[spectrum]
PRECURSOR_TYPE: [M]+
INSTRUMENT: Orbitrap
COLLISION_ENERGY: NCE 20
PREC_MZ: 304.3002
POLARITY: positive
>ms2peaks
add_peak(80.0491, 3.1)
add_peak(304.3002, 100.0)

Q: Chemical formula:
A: C21H38N+
Q: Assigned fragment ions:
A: 80.0491 C5H6N+
Q: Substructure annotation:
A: pyridine, long alkyl chain
Q: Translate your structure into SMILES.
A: CCCCCCCCCCCCCCCC[n+]1ccccc1
Q: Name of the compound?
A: Cetylpyridinium
